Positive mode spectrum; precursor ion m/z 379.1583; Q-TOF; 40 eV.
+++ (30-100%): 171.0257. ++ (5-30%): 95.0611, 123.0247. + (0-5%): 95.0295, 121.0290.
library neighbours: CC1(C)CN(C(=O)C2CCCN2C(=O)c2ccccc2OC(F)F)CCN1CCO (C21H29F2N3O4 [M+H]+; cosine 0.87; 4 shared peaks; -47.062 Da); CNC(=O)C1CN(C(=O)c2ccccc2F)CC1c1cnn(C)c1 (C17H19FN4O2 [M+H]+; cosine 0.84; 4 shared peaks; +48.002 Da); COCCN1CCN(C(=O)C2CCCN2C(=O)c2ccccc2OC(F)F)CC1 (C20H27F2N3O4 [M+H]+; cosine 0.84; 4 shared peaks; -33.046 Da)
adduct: [M+H]+
neutral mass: 378.1503
formula: C18H20F2N4O3
rdbe: 10
smiles: Cn1nccc1CNC(=O)C1CCCN1C(=O)c1ccccc1OC(F)F
